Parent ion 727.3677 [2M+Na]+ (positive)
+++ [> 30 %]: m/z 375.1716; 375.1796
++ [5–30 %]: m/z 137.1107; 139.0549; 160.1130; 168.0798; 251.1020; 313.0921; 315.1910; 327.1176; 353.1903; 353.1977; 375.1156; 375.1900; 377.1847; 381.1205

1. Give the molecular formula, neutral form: C20H24N4O2
2. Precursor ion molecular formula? C40H48N8NaO4+
3. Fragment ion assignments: 375.1796 C20H24N4NaO2+; 168.0798 C12H10N+; 160.1130 C11H14N+
4. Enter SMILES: C(=O)(Nc1c2c(nn1C)CCC2)C1CCN(C(=O)c2ccccc2)CC1
5. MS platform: Bruker timsTOF Pro 2
6. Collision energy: 60 eV
7. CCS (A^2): 259.6
